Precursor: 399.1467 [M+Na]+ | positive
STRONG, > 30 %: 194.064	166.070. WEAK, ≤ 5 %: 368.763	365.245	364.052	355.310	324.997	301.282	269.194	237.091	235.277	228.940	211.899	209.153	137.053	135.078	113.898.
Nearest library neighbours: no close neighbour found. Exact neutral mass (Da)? 376.1569. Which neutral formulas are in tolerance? C18H24N4O3S (+1.5 ppm), C13H19F3N8O2 (-2.2 ppm), C15H28ClF3N2OS (+3.1 ppm), C17H29ClN2O3S (-3.4 ppm), C14H23F2N6O2P (-3.6 ppm); 97 CHNOPSFCl formulas within 10 ppm. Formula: C18H24N4O3S. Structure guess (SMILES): COC1CC(c2nnc(C)o2)N(C(=O)c2sc(C3CCCC3)nc2C)C1. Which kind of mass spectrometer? Bruker timsTOF Pro 2. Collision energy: 60 eV. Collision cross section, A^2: 204.4.
